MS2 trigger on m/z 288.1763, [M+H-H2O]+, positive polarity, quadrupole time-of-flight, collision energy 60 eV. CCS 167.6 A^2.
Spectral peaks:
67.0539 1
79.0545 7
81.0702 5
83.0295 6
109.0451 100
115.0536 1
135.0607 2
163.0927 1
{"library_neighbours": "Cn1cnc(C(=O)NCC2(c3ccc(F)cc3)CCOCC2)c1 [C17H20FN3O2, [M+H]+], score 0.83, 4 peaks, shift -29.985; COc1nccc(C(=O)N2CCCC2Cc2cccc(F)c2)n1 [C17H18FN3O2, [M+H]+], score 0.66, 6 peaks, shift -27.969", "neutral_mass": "305.1791", "candidate_formulas": "C11H24FN7S (-0.7 ppm), C18H24FNO2 (+1.6 ppm), C13H25ClFN5 (+4.4 ppm), C15H28FNO2S (-9.5 ppm); 13 CHNOPSFCl formulas within 10 ppm", "formula": "C18H24FNO2", "fragments": "109.0451 C7H6F+, 81.0702 C6H9+, 79.0545 C6H7+", "diagnostic_ions": "109.0451 = fluorobenzyl", "smiles": "O=C(NCC1CCCC1O)C1(c2cccc(F)c2)CCCC1", "name": "1-(3-fluorophenyl)-N-[(2-hydroxycyclopentyl)methyl]cyclopentane-1-carboxamide"}
